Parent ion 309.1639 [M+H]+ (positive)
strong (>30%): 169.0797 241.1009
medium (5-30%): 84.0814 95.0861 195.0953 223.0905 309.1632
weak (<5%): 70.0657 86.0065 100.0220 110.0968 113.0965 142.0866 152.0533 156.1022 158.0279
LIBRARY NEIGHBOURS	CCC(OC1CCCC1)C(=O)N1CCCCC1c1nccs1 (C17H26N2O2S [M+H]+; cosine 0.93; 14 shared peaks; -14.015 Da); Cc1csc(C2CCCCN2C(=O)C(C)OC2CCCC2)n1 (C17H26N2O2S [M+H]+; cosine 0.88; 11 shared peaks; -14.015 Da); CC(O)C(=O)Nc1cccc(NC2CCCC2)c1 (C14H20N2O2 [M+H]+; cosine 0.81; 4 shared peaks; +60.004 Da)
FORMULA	C16H24N2O2S
PRECURSOR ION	C16H25N2O2S+
SMILES	CC(OC1CCCC1)C(=O)N1CCCCC1c1nccs1
INSTRUMENT	Bruker timsTOF Pro 2
COLLISION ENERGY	20 eV
CCS	171.3
